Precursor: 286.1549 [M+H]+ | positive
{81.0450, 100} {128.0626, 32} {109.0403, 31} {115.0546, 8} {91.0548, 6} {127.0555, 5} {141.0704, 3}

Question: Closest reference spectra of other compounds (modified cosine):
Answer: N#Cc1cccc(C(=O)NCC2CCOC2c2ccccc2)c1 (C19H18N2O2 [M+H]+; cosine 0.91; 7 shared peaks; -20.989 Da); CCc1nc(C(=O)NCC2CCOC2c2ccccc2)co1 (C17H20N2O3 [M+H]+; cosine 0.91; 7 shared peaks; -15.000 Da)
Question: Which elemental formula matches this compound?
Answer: C16H19N3O2
Question: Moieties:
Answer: amide; benzene ring; pyrazole
Question: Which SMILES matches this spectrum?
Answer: O=C(Cc1ccn[nH]1)NCC1CCOC1c1ccccc1
Question: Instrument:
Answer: Bruker timsTOF Pro 2
Question: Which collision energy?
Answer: 60 eV
Question: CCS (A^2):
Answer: 168.2
